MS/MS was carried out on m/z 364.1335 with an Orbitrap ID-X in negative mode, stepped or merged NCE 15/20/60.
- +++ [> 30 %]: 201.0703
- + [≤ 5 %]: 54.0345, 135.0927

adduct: [M-H]-
formula: C17H23N3O4S
fragments: 201.0703 C8H13N2O2S-
smiles: CCc1nn(C)c(CC)c1S(=O)(=O)NC(C(=O)O)c1cccc(C)c1
